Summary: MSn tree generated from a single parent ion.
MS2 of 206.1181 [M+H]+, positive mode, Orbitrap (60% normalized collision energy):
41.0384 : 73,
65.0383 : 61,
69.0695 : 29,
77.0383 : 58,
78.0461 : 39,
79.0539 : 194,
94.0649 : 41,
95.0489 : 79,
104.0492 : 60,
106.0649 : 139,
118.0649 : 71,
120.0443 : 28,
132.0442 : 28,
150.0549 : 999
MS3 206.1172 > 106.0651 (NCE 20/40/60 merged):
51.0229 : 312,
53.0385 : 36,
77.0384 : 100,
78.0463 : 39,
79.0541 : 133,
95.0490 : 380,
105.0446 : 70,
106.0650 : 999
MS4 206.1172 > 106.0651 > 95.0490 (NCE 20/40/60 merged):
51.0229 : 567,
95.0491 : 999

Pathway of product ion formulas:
C12H16NO2+ -(C5H8O2)-> C7H8N+
From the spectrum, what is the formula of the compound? C12H15NO2. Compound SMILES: O=C(O)c1ccc(N2CCCCC2)cc1.
